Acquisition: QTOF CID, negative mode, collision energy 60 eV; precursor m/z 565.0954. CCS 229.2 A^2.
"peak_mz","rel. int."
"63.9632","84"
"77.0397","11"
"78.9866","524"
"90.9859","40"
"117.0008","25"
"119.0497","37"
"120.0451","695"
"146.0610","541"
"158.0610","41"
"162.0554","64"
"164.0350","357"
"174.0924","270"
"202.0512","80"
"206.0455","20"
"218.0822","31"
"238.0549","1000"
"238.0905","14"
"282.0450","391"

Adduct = [2M-H]-
Neutral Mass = 283.0514
Formula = C12H13NO5S
Groups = carboxylic acid, amide, sulfone, benzene ring
Smiles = O=C(O)c1cccc(C(=O)NC2CCS(=O)(=O)C2)c1
